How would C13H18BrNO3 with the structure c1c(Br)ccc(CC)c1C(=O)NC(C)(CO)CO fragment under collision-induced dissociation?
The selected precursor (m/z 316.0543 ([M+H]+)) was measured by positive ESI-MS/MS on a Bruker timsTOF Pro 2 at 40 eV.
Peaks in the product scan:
103.0538 40
104.0629 166
131.0502 119
132.0576 591
168.9654 112
182.9799 70
192.9650 165
210.9762 999
CCS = 166.1
